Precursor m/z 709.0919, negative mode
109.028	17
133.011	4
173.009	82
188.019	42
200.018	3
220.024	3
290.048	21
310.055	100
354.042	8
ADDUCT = [2M-H]-
FORMULA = C13H13F4NO4S
FRAGMENTS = 133.011 C5H3F2O2-; 109.028 C4H4F3-
SMILES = Cc1cc(F)cc(S(=O)(=O)N2CC(C(=O)O)C(C(F)(F)F)C2)c1
INSTRUMENT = Bruker timsTOF Pro 2
COLLISION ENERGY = 60 eV
CCS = 229.0
